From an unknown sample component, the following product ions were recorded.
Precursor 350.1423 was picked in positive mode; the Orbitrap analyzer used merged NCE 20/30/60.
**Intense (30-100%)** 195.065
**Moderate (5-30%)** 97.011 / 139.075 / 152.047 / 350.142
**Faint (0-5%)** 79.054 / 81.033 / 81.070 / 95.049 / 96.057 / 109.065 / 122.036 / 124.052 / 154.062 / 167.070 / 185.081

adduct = [M+H]+
fragments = 195.065 C10H11O4+; 152.047 C8H8O3+; 139.075 C8H11O2+
formula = C18H23NO4S
name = 3,4,5-trimethoxy-N-[2-methyl-2-(thiophen-3-yl)propyl]benzamide
smiles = COc1cc(C(=O)NCC(C)(C)c2ccsc2)cc(OC)c1OC
